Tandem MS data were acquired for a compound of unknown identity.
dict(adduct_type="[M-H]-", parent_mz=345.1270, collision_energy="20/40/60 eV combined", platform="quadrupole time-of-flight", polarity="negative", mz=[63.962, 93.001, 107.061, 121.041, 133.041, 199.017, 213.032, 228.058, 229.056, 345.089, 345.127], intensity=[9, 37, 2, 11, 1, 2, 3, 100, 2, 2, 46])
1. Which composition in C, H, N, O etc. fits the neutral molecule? C18H22N2O3S
2. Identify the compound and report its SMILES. CCS(=O)(=O)Nc1ccc(NC2CCc3ccccc32)cc1OC
